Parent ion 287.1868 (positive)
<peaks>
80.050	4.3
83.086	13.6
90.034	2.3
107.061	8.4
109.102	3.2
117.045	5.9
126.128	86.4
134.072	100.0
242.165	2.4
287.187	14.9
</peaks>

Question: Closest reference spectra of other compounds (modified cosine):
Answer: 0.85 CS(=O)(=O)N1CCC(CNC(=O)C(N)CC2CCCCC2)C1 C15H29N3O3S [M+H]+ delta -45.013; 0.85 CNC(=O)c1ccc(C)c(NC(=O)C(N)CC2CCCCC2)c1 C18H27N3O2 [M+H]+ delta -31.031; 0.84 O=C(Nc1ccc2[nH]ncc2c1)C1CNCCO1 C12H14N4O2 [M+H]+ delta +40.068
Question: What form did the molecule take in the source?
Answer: [M+H]+
Question: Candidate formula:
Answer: C16H22N4O
Question: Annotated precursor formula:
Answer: C16H23N4O+
Question: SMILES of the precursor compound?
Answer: NC(CC1CCCCC1)C(=O)Nc1ccc2c[nH]nc2c1
Question: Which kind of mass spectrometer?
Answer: Bruker timsTOF Pro 2
Question: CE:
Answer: stepped 20/40/60 eV
Question: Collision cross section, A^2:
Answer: 183.2
